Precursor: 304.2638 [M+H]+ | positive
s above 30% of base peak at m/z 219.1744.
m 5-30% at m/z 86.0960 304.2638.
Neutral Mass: 303.2562
Formula: C20H33NO
Fragments: 219.1744 C15H23O+; 86.0960 C5H12N+
Smiles: CC(C)(C)c1cc(CN2CCCCC2)cc(C(C)(C)C)c1O
Instrument: Orbitrap ID-X
Collision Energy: NCE 20%
